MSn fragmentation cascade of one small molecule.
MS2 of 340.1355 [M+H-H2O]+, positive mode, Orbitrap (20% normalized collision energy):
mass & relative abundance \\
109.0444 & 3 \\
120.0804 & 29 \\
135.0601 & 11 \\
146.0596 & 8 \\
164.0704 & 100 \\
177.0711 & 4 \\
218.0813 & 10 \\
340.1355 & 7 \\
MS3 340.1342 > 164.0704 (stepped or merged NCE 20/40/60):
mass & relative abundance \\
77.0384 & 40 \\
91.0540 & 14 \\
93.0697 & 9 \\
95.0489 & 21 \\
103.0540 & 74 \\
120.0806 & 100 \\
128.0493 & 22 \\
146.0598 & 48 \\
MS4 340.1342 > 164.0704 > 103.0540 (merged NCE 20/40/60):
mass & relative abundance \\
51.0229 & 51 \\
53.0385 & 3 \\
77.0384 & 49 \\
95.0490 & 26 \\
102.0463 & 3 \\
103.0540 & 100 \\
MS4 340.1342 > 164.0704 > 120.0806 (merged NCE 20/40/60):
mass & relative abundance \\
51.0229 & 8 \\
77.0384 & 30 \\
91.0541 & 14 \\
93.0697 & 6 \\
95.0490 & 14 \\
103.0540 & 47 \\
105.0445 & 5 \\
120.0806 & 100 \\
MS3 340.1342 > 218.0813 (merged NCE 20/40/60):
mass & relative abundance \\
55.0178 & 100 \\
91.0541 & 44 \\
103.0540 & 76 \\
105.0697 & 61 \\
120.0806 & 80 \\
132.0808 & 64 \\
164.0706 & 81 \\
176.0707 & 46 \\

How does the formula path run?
C20H19FNO3+ -(C11H9FO)-> C9H10NO2+ -(CH3NO2)-> C8H7+
C20H19FNO3+ -(C11H9FO)-> C9H10NO2+ -(CO2)-> C8H10N+
C20H19FNO3+ -(C8H7F)-> C12H12NO3+
FORMULA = C20H20FNO4
SMILES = O=C(CCCC(O)c1ccc(F)cc1)N1C(=O)OCC1c1ccccc1
